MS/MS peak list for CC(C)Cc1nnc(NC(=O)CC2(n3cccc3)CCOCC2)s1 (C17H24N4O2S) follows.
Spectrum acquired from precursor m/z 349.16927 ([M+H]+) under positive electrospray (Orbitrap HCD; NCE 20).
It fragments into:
150.09109:33 158.07437:999 184.05371:468 192.10169:314 264.11624:40 282.12720:208 349.16855:145
